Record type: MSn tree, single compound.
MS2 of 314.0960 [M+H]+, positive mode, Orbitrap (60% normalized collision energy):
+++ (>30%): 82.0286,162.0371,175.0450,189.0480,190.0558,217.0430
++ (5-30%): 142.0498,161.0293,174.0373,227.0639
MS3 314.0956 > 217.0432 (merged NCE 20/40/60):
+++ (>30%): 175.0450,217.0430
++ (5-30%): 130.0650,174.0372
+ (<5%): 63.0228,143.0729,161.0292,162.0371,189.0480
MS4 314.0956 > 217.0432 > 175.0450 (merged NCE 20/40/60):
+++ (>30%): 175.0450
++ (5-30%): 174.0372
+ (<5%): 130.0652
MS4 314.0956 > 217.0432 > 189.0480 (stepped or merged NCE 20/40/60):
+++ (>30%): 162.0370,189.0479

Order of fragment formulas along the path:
C16H16N3O2S+ -(C5H7NO)-> C11H9N2OS+ -(CNO)-> C10H9NS+
C16H16N3O2S+ -(C5H7NO)-> C11H9N2OS+ -(CO)-> C10H9N2S+
{"formula": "C16H15N3O2S", "smiles": "Cc1noc(C)c1C(=O)NCc1ccnc(-c2cccs2)c1"}
